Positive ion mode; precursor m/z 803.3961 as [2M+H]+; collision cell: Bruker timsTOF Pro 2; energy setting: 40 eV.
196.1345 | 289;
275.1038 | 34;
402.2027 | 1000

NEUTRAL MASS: 401.1951
FORMULA: C21H27N3O5
SMILES: COc1cc2ncn(CCCC(=O)N3CCC4(CCOC4)C3)c(=O)c2cc1OC
NAME: 6,7-dimethoxy-3-(4-{2-oxa-7-azaspiro[4.4]nonan-7-yl}-4-oxobutyl)-3,4-dihydroquinazolin-4-one
